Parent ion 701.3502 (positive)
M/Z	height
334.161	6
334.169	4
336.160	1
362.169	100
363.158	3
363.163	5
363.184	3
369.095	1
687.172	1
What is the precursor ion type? [2M+Na]+. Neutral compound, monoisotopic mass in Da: 339.1808. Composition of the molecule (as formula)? C17H21N7O. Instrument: Bruker timsTOF Pro 2. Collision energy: 20 eV. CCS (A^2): 269.6.
